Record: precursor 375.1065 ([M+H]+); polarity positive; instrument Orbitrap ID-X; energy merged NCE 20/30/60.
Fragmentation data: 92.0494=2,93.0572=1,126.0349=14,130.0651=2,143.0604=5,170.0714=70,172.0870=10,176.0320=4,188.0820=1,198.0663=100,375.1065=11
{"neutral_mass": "374.0991", "precursor_ion": "C18H14F3N4O2+", "fragments": "198.0663 C11H8N3O+; 170.0714 C10H8N3+; 126.0349 C6H5FNO+", "formula": "C18H13F3N4O2", "rdbe": "13", "groups": "amide; aniline nitrogen; benzene ring; pyrimidine; aryl fluoride", "smiles": "O=C(Nc1ccc(OC(F)F)cc1F)c1cccc(Nc2ncccn2)c1"}
